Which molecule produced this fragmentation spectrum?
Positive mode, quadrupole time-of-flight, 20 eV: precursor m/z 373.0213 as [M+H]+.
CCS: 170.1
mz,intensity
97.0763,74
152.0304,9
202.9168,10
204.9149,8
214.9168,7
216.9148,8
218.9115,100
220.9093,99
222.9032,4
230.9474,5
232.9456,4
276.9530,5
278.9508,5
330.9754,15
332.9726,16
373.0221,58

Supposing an [M+H]+ ion, M works out to 373.0213 - 1.0073 = 372.0140 Da.
Elemental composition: C14H17BrN2O3S, -0.8 ppm, RDBE 7.
So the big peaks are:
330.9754 C11H12BrN2O3S+, loss of propene (C3H6)
276.9530 C9H10BrO3S+, loss of C5H8N2
230.9474 C8H8BrOS+, loss of C6H10N2O2
218.9115 C6H4BrO2S+, loss of C8H14N2O
214.9168 C7H4BrOS+, loss of C7H14N2O2
202.9168 C6H4BrOS+, loss of C8H14N2O2
152.0304 C8H8OS+, loss of C6H10BrN2O2
97.0763 C5H9N2+, loss of C9H9BrO3S
Fragment-to-structure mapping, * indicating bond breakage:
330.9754 *Oc1ccc(Br)cc1S(=O)(=O)n1nc(C)cc1C
276.9530 *S(=O)(=O)c1cc(Br)ccc1OCCC
218.9115 *c1ccc(Br)cc1S(*)(=O)=O
97.0763 *n1nc(C)cc1C
Note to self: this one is CCCOc1ccc(Br)cc1S(=O)(=O)n1nc(C)cc1C, C14H17BrN2O3S.
